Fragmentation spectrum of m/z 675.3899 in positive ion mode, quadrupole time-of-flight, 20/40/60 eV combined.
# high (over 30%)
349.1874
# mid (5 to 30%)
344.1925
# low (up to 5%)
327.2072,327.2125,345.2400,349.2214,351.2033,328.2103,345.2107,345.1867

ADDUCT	[2M+Na]+
FORMULA	C20H26N2O2
